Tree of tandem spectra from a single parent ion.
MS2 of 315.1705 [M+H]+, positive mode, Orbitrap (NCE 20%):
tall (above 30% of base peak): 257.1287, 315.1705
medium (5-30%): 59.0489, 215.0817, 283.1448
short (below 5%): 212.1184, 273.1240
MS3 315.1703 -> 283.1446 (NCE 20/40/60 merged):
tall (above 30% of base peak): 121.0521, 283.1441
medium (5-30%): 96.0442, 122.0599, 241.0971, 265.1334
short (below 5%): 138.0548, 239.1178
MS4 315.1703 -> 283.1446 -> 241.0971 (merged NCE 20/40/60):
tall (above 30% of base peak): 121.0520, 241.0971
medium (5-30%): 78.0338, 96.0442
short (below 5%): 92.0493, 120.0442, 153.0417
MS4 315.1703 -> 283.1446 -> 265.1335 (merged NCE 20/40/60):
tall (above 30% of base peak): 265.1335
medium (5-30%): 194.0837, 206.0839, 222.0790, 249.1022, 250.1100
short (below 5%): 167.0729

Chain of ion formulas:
C18H23N2O3+ -(CH4O)-> C17H19N2O2+ -(C3H6)-> C14H13N2O2+
C18H23N2O3+ -(CH4O)-> C17H19N2O2+ -(H2O)-> C17H17N2O+
1. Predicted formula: C18H22N2O3
2. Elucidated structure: COCCOc1cc(C(=O)Nc2ccccc2C(C)C)ccn1
